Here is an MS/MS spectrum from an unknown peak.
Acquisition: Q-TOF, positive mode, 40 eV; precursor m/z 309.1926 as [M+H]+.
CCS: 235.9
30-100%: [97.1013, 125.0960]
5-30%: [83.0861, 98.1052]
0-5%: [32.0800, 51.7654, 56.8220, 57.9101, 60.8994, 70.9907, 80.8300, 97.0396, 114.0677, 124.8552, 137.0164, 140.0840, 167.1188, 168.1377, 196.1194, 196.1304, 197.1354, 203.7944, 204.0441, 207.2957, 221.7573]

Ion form [M+H]+; neutral M computed as 309.1926 - 1.0073 = 308.1853.
Of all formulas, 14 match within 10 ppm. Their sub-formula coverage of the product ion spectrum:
C15H24N4O3 +1.6 ppm, 87%
C12H25FN4O4 -2.1 ppm, 85%
C13H29N2O4P -3.8 ppm, 85%
C9H25N8O2P +4.9 ppm, 86%
C13H23F3N4O +9.5 ppm, 86%
Fragment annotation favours C15H24N4O3, with a +1.6 ppm error and RDBE of 6.
What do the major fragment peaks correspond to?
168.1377 C10H18NO+, loss of C5H7N3O2
125.0960 C8H13O+, loss of C7H12N4O2
114.0677 C4H8N3O+, loss of C11H17NO2
97.1013 C7H13+, loss of C8H12N4O3
83.0861 C6H11+, loss of C9H14N4O3
Observed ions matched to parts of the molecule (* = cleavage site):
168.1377 *C(C)NC(=O)CC1CCCCC1
125.0960 *C(=O)CC1CCCCC1
114.0677 *NCc1noc(C)n1
97.1013 *CC1CCCCC1
Structure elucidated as Cc1nc(CNC(=O)C(C)NC(=O)CC2CCCCC2)no1; its formula is C15H24N4O3.
